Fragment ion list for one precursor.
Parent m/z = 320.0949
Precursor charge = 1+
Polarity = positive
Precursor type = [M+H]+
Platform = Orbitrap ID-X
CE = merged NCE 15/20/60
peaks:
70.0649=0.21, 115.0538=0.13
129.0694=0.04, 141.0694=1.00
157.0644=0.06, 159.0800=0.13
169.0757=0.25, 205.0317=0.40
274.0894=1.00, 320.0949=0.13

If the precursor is [M+H]+, then M = 320.0949 - 1.0073 = 319.0876 Da.
formula_candidates=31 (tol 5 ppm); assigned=C16H17NO4S; error=-0.6 ppm; rdbe=9
Assigned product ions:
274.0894 C15H16NO2S+, loss of formic acid (or H2O + CO) (CH2O2)
205.0317 C11H9O2S+, loss of C5H9NO2
141.0694 C11H9+, loss of C5H9NO4S
129.0694 C10H9+, loss of C6H9NO4S
70.0649 C4H8N+, loss of C12H10O4S; pyrrolinium (proline/pyrrolidine immonium)
So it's Cc1ccc(S(=O)(=O)N2CCCC2C(=O)O)c2ccccc12, which fits C16H17NO4S.
